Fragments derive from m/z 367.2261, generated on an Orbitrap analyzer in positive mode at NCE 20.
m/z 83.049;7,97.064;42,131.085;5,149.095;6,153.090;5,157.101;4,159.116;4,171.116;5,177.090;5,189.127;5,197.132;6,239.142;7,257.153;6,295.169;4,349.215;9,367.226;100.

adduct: [M+H]+
candidate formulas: C22H32F2S (-1.2 ppm), C24H30O3 (-1.8 ppm), C17H35FN2OS2 (+3.7 ppm), C18H35ClO5 (+4.2 ppm); 21 CHNOPSFCl formulas within 5 ppm
formula: C24H30O3
fragments: 349.215 C24H29O2+, 239.142 C17H19O+, 197.132 C15H17+, 97.064 C6H9O+, 83.049 C5H7O+
class: Steroids and steroid derivatives / Steroid lactones
name: Drospirenone
smiles: CC12CCC(=O)C=C1C1CC1C1C2CCC2(C)C1C1CC1C21CCC(=O)O1
reported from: Macaca fascicularis
